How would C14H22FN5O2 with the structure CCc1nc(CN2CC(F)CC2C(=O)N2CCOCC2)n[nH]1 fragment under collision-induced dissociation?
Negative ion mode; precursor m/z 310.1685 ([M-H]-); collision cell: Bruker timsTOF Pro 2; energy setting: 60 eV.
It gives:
Major [>30%]: 95.049 [C6H7O-] 109.065 [C7H9O-] 110.073. Moderate [5-30%]: 66.036 94.041 [C4H4N3-] 96.057 [C4H6N3-] 121.053 175.098 [C9H11N4-]. Minor [<5%]: 108.055 [C5H6N3-] 112.039 [C5H6NO2-] 121.049 173.084.
Collision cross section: 170.5
